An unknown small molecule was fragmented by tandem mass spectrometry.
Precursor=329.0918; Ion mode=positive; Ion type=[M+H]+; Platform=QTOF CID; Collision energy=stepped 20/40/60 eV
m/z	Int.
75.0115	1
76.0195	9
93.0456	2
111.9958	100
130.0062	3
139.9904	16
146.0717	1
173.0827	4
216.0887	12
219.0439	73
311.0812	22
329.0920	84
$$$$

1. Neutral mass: 328.0839
2. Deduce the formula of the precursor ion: C15H14ClN6O+
3. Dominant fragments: 311.0812 C15H12ClN6+; 219.0439 C10H8ClN4+; 216.0887 C10H10N5O+; 139.9904 C6H3ClNO+; 111.9958 C5H3ClN+
4. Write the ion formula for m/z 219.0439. C10H8ClN4+
5. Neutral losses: H2O (water) to 311.0812
6. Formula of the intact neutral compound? C15H13ClN6O
7. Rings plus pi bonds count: 12
8. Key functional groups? amide, pyridine, pyrazole, aryl chloride
9. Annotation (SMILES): Cc1ccc(-n2nc(C)cc2NC(=O)c2ccc(Cl)cn2)nn1
